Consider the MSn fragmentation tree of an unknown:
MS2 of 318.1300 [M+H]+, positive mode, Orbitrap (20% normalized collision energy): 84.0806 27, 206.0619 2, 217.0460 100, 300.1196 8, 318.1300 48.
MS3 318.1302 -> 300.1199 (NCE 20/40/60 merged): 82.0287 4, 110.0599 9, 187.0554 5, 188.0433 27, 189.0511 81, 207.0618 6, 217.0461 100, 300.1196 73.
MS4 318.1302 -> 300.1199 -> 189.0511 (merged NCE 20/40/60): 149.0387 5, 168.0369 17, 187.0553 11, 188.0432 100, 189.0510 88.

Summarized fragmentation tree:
C18H18F2NO2+ -(H2O)-> C18H16F2NO+ -(C6H9NO)-> C12H7F2+
Q: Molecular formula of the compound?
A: C18H17F2NO2
Q: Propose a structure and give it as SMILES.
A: c1(F)cccc(F)c1-c1cccc(C(=O)N2CCCC(O)C2)c1
